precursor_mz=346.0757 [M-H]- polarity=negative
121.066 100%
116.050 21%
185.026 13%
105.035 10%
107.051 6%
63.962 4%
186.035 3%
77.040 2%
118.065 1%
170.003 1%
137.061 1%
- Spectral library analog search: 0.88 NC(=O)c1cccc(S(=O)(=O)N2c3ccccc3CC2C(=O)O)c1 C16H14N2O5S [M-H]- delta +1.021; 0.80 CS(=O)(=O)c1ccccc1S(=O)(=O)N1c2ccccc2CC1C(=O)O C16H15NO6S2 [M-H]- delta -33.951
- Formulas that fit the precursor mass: C11H16F3NO8 (+0.5 ppm), C17H17NO5S (+0.7 ppm), C9H12F2N9O2P (+2.9 ppm), C13H11ClFN9 (+5.7 ppm), C15H14FN5O2S (-6.5 ppm); 84 CHNOPSFCl formulas within 10 ppm
- Write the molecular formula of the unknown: C17H17NO5S
- Name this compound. 1-[4-(methoxymethyl)benzenesulfonyl]-2,3-dihydro-1H-indole-2-carboxylic acid
- Annotation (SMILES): COCc1ccc(S(=O)(=O)N2c3ccccc3CC2C(=O)O)cc1
- Instrument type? Bruker timsTOF Pro 2
- Which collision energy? 60 eV
- CCS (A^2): 179.8
